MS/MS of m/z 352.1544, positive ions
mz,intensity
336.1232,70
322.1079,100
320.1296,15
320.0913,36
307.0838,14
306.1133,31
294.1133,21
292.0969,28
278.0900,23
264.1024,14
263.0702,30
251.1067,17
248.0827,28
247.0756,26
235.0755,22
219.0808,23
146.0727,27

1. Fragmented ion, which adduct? [M+H-H2O]+
2. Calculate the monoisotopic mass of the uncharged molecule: 369.1576
3. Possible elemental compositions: C21H23NO5 (+0.2 ppm), C13H24F5NO5 (+0.6 ppm), C11H21F2N7O5 (+1.3 ppm), C15H32NO3PS2 (+4.2 ppm); 32 CHNOPSFCl formulas within 5 ppm
4. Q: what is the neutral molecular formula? C21H23NO5
5. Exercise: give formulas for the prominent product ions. 336.1232 C20H18NO4+; 322.1079 C19H16NO4+; 306.1133 C19H16NO3+; 263.0702 C17H11O3+; 248.0827 C17H12O2+
6. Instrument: Orbitrap ID-X
7. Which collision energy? 60% (normalized)
